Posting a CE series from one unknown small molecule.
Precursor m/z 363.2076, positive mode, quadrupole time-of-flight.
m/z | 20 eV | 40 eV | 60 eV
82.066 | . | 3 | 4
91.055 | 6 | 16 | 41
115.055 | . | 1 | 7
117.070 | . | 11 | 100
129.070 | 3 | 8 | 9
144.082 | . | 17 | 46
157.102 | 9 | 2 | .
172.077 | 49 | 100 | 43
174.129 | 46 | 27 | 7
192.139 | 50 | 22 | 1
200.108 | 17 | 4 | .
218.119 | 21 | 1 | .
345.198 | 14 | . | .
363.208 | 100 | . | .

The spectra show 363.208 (C23H27N2O2+) as the strongest signal at low energy, with 117.070 (C9H9+) taking its place at high energy.
Which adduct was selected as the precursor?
[M+H]+
From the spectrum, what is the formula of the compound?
C23H26N2O2
Report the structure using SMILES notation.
Cc1cc(C)c2cc(C(=O)N3CCCC(CO)(c4ccccc4)C3)[nH]c2c1
